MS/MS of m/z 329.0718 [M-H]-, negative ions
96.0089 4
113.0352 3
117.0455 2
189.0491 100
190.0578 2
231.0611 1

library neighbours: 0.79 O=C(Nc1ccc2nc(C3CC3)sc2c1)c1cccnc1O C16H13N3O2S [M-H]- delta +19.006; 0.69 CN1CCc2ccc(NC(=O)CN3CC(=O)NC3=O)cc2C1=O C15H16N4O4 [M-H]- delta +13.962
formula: C15H14N4O3S
fragments: 189.0491 C10H9N2S-; 96.0089 C4H2NO2-
smiles: Cc1csc(-c2cccc(NC(=O)CC3NC(=O)NC3=O)c2)n1
name: 2-(2,5-dioxoimidazolidin-4-yl)-N-[3-(4-methyl-1,3-thiazol-2-yl)phenyl]acetamide
instrument: Bruker timsTOF Pro 2
collision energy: 40 eV
ccs: 259.5
